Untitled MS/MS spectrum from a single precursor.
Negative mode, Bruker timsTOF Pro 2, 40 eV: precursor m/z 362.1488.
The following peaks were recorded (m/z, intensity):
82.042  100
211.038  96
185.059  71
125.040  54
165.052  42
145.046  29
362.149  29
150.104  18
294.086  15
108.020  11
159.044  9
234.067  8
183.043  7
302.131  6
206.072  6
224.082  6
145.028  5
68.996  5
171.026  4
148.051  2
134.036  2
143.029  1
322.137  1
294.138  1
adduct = [M-H]-
formula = C19H20F3N3O
smiles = O=C(Nc1ccnn1C1CCCC1)C1CC1c1ccccc1C(F)(F)F
